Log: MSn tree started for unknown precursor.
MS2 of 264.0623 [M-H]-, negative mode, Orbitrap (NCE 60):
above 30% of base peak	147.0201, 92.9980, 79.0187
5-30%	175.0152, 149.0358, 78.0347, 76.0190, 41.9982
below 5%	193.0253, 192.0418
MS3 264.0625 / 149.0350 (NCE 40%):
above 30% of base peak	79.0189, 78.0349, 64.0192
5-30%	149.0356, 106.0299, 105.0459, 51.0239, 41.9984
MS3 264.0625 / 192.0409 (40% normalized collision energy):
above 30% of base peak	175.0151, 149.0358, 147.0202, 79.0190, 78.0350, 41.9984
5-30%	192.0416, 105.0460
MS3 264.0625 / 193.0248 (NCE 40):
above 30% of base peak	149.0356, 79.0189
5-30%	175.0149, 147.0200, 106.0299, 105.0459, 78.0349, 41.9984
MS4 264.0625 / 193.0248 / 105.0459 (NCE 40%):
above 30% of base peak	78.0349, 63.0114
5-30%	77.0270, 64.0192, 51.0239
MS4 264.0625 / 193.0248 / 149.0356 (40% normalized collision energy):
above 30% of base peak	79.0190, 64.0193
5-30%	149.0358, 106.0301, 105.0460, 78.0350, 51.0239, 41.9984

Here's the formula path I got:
C11H10N3O5-, minus C4H5NO3 gives C7H5N2O2-
C11H10N3O5-, minus C3H4O2 gives C8H6N3O3-
Formula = C11H11N3O5
Smiles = Cc1oc2nc[nH]c(=O)c2c1C(=O)NC(C)C(=O)O
